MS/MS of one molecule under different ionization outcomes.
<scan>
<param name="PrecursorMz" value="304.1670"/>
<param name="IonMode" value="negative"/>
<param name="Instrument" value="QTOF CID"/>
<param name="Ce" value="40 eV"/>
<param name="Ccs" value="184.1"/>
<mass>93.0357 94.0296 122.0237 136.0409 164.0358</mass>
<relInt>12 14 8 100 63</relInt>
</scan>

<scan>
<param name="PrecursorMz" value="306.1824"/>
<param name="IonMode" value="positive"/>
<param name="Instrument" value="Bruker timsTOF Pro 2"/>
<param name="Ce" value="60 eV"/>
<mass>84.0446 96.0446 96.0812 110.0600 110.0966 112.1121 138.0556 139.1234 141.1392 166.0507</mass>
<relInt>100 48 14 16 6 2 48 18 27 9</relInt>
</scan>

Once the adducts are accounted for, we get 305.1743 from 304.1670 as [M-H]-, 305.1751 from 306.1824 as [M+H]+.
1. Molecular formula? C16H23N3O3
2. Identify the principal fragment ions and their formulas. from the [M-H]- precursor, 164.0358 C8H6NO3-; 136.0409 C7H6NO2-; 122.0237 C6H4NO2-; 94.0296 C5H4NO-; 93.0357 C6H5O-
3. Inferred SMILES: CC12CN(C)CC1CN(C(=O)Cn1c(C)cc(O)cc1=O)C2
